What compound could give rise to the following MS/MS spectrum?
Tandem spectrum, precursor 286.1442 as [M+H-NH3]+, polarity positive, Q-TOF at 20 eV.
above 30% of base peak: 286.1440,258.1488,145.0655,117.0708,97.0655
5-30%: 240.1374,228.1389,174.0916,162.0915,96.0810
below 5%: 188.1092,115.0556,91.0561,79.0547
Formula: C17H22N2O3
Groups: amide; benzene ring
Smiles: O=C(NCC1(C(N)=O)CCOCC1)C1(c2ccccc2)CC1
